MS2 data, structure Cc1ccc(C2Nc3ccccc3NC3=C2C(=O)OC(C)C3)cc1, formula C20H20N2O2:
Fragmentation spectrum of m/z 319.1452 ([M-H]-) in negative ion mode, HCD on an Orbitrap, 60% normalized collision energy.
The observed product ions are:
257.1073 5 C18H13N2-
233.1072 88 C16H13N2-
232.1118 2 C17H14N-
231.0919 4 C16H11N2-
169.0761 3 C11H9N2-
157.0762 100 C10H9N2-
133.0399 39 C7H5N2O-
132.0321 3 C7H4N2O-
131.0606 26 C8H7N2-
130.0529 4 C8H6N2-
117.0702 18
117.0451 4 C7H5N2-
